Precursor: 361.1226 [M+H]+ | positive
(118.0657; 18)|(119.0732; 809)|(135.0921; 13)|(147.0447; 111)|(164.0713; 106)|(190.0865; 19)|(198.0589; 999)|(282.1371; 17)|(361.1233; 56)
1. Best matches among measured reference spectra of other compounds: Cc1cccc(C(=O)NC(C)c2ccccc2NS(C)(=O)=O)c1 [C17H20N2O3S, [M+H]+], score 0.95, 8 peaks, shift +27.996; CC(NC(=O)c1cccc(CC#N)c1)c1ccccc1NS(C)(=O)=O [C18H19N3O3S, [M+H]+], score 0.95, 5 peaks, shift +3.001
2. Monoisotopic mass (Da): 360.1144
3. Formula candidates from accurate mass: C21H19F3S (-1.8 ppm), C18H20N2O4S (+2.6 ppm), C15H18F2N2O6 (+5.6 ppm), C17H23F2O2PS (+8.0 ppm), C10H18F6N2O5 (+9.3 ppm); 107 CHNOPSFCl formulas within 10 ppm
4. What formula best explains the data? C18H20N2O4S
5. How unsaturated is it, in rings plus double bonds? 10
6. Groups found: amide; aniline nitrogen; sulfonamide; benzene ring
7. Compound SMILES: CC(NC(=O)c1ccc2c(c1)COC2)c1ccccc1NS(C)(=O)=O
8. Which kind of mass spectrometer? Bruker timsTOF Pro 2
9. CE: 20 eV
10. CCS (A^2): 187.8
